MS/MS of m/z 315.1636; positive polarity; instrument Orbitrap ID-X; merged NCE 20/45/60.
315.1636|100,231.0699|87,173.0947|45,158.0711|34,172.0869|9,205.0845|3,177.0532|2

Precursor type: [M+H]+. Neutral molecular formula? C17H22N4S. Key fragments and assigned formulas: 231.0699 C11H11N4S+. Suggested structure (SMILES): CCCCCCSc1nnc2c(n1)[nH]c1ccc(CC)cc12.
